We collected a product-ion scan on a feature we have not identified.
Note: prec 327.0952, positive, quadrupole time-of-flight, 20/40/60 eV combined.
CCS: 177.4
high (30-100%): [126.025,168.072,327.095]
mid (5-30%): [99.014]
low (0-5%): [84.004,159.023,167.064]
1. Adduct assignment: [M+H]+
2. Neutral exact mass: 326.0871
3. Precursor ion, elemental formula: C13H19N4O2S2+
4. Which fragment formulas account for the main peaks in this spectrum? 168.072 C8H12N2S+; 126.025 C5H6N2S+; 99.014 C4H5NS+
5. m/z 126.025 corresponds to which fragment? C5H6N2S+
6. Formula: C13H18N4O2S2
7. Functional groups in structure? aniline nitrogen, sulfonamide, pyrazole, thiazole
8. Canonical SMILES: CCn1cc(S(=O)(=O)Nc2nc3c(s2)CC(C)CC3)cn1
